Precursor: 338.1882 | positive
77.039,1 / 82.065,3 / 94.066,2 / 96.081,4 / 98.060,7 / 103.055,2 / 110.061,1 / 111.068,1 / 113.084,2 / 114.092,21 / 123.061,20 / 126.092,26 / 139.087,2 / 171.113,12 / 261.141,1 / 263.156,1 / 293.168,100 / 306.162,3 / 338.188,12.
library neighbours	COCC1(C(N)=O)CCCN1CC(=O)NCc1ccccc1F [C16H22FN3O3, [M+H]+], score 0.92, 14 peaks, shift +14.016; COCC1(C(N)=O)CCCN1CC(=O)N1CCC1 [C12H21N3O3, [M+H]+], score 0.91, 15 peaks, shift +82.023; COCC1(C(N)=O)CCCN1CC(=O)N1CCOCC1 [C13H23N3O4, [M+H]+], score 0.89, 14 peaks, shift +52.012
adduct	[M+H]+
neutral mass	337.1802
formula	C17H24FN3O3
rdbe	7
smiles	COCC1(C(N)=O)CCCN1CC(=O)NCc1ccc(C)c(F)c1
name	1-({[(3-fluoro-4-methylphenyl)methyl]carbamoyl}methyl)-2-(methoxymethyl)pyrrolidine-2-carboxamide
instrument	Bruker timsTOF Pro 2
collision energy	stepped 20/40/60 eV
ccs	183.8
